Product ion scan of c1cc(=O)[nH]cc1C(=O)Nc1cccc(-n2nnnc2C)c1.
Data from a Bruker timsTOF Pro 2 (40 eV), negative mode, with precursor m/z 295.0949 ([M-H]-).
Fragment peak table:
TALL, above 30% of base peak:
94.031 [C5H4NO-], 158.036, 172.052, 251.058
MEDIUM, 5-30%:
93.022, 131.049, 145.065, 146.073
Ion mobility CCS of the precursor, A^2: 169.9
